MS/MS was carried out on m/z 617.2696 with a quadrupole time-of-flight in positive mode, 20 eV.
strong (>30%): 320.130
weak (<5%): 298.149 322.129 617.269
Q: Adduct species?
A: [2M+Na]+
Q: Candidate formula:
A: C15H23NO3S
